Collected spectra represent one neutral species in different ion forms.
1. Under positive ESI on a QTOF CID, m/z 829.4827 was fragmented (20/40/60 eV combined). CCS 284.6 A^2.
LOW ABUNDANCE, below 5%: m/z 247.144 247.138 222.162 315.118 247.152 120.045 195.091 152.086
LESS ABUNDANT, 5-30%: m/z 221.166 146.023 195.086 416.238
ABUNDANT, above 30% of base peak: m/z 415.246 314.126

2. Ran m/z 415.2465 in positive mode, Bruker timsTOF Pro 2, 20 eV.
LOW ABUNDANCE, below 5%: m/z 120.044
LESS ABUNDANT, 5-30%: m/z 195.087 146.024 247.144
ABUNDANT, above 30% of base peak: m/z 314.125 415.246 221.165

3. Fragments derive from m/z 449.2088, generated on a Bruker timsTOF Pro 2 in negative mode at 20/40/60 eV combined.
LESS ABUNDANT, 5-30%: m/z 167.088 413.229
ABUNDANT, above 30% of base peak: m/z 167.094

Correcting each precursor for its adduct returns 414.2377 from 829.4827 as [2M+H]+; 414.2392 from 415.2465 as [M+H]+; 414.2394 from 449.2088 as [M+Cl]-.
Give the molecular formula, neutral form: C21H30N6O3. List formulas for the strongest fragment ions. from the [M+H]+ precursor, 314.125 C15H16N5O3+; 247.144 C14H19N2O2+; 221.165 C13H21N2O+; 195.087 C8H11N4O2+; 146.024 C8H4NO2+. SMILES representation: CCCN(CCC)C(=O)c1ccc(NC(=O)N2CCC(c3nc(=O)[nH][nH]3)CC2)cc1.
